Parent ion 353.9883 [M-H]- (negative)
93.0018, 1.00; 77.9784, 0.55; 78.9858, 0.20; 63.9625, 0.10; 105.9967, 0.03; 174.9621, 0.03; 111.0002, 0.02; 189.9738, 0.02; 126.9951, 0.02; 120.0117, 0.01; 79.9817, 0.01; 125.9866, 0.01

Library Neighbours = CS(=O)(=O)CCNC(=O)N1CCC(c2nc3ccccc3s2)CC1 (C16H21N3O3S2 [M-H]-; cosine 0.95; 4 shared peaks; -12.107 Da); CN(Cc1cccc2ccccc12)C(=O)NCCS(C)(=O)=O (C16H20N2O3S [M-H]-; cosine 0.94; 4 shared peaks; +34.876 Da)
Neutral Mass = 354.9951
Formula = C11H14ClNO6S2
Name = 3-chloro-5-[(1-methanesulfonylpropan-2-yl)sulfamoyl]benzoic acid
Smiles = CC(CS(C)(=O)=O)NS(=O)(=O)c1cc(Cl)cc(C(=O)O)c1
Instrument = Bruker timsTOF Pro 2
Collision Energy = 60 eV
Ccs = 169.6
